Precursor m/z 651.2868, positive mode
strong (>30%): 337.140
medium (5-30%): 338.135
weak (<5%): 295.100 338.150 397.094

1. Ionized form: [2M+Na]+
2. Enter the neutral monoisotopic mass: 314.1491
3. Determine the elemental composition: C15H18N6O2
4. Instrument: Bruker timsTOF Pro 2
5. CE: 40 eV
6. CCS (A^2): 254.8
